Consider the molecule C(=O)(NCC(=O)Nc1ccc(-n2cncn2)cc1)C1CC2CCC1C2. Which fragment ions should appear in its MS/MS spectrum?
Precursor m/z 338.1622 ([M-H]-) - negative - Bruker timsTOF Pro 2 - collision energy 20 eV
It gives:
abundant, above 30% of base peak: 338.1619
less abundant, 5-30%: 159.0664, 178.0829, 178.0879, 216.0897
CCS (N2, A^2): 197.8
